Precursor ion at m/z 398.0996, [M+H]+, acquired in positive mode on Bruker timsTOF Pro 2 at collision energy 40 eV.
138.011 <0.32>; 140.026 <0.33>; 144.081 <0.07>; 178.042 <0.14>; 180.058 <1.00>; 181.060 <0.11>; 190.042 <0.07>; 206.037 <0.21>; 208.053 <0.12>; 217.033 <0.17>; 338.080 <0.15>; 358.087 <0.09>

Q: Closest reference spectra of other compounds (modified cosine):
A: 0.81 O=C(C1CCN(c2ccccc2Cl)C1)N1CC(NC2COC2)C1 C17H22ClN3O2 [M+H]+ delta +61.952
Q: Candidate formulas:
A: C17H15ClF3N5O (+1.5 ppm), C14H21F2N3O4S2 (-4.6 ppm), C12H24Cl2F2N3O3P (+5.8 ppm), C15H17FN5O5P (-7.1 ppm); 183 CHNOPSFCl formulas within 10 ppm
Q: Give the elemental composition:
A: C17H15ClF3N5O
Q: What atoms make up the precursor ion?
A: C17H16ClF3N5O+
Q: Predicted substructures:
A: aniline nitrogen, benzene ring, pyrrolidine, pyrazole, trifluoromethyl, aryl chloride
Q: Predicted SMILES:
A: Cn1cc(-c2noc(C3CCN(c4ccccc4Cl)C3)n2)c(C(F)(F)F)n1
